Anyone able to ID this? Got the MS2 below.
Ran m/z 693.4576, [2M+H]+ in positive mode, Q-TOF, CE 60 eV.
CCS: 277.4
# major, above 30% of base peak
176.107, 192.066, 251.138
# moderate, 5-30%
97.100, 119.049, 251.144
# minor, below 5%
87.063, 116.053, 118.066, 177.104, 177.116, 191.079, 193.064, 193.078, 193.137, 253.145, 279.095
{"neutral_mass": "346.2256", "precursor_ion": "C40H61N4O6+", "fragments": "193.137 C11H17N2O+; 192.066 C10H10NO3+; 176.107 C11H14NO+; 119.049 C8H7O+; 118.066 C8H8N+; 97.100 C7H13+", "formula": "C20H30N2O3", "rdbe": "7", "groups": "amide; benzene ring", "smiles": "CC(C)NC(=O)c1cccc(CNC(=O)COC2CCCCC2C)c1", "name": "3-({2-[(2-methylcyclohexyl)oxy]acetamido}methyl)-N-(propan-2-yl)benzamide"}
